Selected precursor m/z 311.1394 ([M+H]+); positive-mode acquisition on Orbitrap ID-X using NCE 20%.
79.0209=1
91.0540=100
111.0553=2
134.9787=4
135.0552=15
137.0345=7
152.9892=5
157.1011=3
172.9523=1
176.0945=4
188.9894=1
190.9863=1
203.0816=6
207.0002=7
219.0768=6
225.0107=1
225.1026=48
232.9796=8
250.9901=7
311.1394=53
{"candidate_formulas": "C10H20ClFN6O2 (+0.3 ppm), C18H18N2O3 (+1.2 ppm), C16H20F2N2S (+1.9 ppm), C15H22ClF3O (+3.2 ppm), C17H23ClO3 (-4.7 ppm); 21 CHNOPSFCl formulas within 5 ppm", "formula": "C18H18N2O3", "precursor_ion": "C18H19N2O3+", "fragments": "225.1026 C14H13N2O+; 203.0816 C11H11N2O2+; 91.0540 C7H7+", "groups": "alcohol; benzene ring; pyridine; pyrimidine", "smiles": "Cc1nc2c(OCc3ccccc3)cccn2c(=O)c1CCO"}
